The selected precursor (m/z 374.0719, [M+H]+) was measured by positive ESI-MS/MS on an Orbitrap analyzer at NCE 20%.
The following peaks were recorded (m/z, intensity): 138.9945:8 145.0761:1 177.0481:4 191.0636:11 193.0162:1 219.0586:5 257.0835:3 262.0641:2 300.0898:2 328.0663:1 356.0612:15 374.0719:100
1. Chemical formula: C18H16ClN3O2S
2. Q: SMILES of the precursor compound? Cc1ccc(C)c(N2C(=O)CSC2=NNC(=O)c2ccccc2Cl)c1
